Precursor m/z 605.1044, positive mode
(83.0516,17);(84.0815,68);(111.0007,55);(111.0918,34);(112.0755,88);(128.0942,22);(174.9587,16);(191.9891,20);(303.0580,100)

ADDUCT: [2M+H]+
FORMULA: C12H15ClN2O3S
DIAGNOSTIC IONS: 84.0815 = tetrahydropyridinium (piperidine type)
SMILES: CC1NC(=O)CCC1NS(=O)(=O)c1ccccc1Cl
NAME: 2-chloro-N-(2-methyl-6-oxopiperidin-3-yl)benzene-1-sulfonamide
INSTRUMENT: Bruker timsTOF Pro 2
COLLISION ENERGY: 60 eV
CCS: 218.6
